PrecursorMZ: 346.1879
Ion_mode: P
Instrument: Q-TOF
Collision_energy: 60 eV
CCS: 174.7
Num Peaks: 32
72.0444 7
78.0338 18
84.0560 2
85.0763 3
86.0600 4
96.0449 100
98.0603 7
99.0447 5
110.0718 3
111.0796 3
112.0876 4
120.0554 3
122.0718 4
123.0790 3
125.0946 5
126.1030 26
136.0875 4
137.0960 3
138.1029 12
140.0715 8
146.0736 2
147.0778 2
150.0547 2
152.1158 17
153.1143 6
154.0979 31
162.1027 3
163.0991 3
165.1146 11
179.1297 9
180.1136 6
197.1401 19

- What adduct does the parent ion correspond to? [M+H]+
- Computed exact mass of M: 345.1801
- Precursor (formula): C17H24N5O3+
- Key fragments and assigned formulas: 154.0979 C7H12N3O+; 126.1030 C6H12N3+; 96.0449 C5H6NO+
- The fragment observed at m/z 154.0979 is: C7H12N3O+
- Lost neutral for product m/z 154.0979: C10H12N2O2
- Empirical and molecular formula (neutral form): C17H23N5O3
- rdbe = 9
- What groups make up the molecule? amide; pyridine; morpholine
- Structure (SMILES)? c1(C2CN(C(=O)CCn3ccccc3=O)CCO2)nc(C(C)C)n[nH]1
